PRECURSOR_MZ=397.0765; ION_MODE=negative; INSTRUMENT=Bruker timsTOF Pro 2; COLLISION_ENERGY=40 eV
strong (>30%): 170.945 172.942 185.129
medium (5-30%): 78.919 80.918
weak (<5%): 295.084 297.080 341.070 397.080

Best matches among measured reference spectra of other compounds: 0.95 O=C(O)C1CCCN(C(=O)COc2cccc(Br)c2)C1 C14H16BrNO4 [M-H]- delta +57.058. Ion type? [M-H]-. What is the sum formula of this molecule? C17H23BrN2O4. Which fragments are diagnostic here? 78.919 = bromide. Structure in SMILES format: CN(CC(=O)O)C1CCCN(C(=O)COc2cccc(Br)c2)CC1.
